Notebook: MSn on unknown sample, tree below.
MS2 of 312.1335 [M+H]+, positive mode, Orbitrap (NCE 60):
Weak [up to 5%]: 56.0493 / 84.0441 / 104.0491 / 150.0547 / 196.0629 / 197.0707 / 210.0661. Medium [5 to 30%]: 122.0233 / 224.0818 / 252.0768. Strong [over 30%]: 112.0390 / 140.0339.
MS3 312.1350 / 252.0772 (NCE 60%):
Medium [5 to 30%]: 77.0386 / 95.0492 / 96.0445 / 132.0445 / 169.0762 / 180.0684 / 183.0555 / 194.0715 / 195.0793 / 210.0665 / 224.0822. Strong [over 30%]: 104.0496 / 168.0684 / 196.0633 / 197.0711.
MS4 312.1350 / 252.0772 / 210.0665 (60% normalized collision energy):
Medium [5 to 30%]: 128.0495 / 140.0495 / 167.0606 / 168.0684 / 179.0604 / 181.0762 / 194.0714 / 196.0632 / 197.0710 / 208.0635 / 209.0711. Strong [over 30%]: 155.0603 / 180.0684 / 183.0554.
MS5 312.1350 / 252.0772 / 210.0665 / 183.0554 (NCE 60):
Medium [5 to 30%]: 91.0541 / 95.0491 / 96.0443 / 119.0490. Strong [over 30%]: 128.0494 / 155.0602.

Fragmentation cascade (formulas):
C17H18N3O3+, minus C3H8O gives C14H10N3O2+, minus C2H2O gives C12H8N3O+, minus CHN gives C11H7N2O+
So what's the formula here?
C17H17N3O3
Enter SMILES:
CC(C)Oc1ncccc1C(=O)Nc1ccc2c(c1)CC(=O)N2
